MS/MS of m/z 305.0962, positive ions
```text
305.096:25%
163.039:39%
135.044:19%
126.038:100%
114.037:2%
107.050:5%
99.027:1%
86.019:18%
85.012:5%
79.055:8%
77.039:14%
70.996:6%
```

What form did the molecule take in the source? [M+H]+
Formulas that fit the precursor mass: C15H16N2O3S (+2.5 ppm), C10H17ClN6OS (+5.3 ppm), C9H16ClF3N4O2 (-8.1 ppm); 59 CHNOPSFCl formulas within 10 ppm
Molecular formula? C15H16N2O3S
Precursor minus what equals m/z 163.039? C6H10N2S
Which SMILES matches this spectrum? Cc1cc(C(=O)O)cc(C(=O)NCc2nc(C)c(C)s2)c1
Which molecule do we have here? 3-{[(4,5-dimethyl-1,3-thiazol-2-yl)methyl]carbamoyl}-5-methylbenzoic acid
Which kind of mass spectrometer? Bruker timsTOF Pro 2
Energy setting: 20/40/60 eV combined
Collision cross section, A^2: 176.9
